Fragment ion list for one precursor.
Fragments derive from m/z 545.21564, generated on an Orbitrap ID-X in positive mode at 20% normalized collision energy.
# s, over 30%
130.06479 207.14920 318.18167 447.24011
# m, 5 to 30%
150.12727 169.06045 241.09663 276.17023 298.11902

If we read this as [M+H]+, the neutral should be 545.21564 - 1.0073 = 544.2084 Da.
Entry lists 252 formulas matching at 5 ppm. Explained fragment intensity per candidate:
C23H37ClF4N4S2 -0.1 ppm, 100%
C16H31F2N10O7P +0.1 ppm, 100%
C26H33N4O7P -0.6 ppm, 100%
Fragment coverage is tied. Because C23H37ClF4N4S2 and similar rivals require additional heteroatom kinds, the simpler C26H33N4O7P is chosen (-0.6 ppm; RDBE 13).
Product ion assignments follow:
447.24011 C26H31N4O3+, loss of phosphoric acid (H3O4P)
318.18167 C17H24N3O3+, loss of C9H10NO4P
298.11902 C16H16N3O3+, loss of C10H18NO4P
241.09663 C14H13N2O2+, loss of C12H21N2O5P
207.14920 C12H19N2O+, loss of C14H15N2O6P
150.12727 C10H16N+, loss of C16H18N3O7P
130.06479 C9H8N+, loss of C17H26N3O7P; indolylmethyl (quinolinium)
These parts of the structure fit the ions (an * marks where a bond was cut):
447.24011 *CC(NC(=O)CCc1c[nH]c2ccccc12)C(=O)NCC(=O)NCCCCc1ccccc1
298.11902 *CC(NC(=O)CCc1c[nH]c2ccccc12)C(=O)NCC(*)=O
241.09663 *CC(NC(=O)CCc1c[nH]c2ccccc12)C(*)=O
207.14920 *NCC(=O)NCCCCc1ccccc1
Our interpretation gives BRCA1-IN-2 (C26H33N4O7P): O=C(CNC(=O)C(COP(=O)(O)O)NC(=O)CCc1c[nH]c2ccccc12)NCCCCc1ccccc1
